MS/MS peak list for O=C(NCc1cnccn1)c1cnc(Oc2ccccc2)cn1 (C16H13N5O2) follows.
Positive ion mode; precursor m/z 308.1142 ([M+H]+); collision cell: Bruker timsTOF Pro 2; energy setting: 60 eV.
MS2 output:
              Peak               Mass relative abundance              label
                 1             77.039                100              C6H5+
                 2             89.039                 68
                 3             93.045                  6            C5H5N2+
                 4            116.050                100
                 5            144.045                 27
                 6            171.056                  4          C10H7N2O+
CCS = 177.4
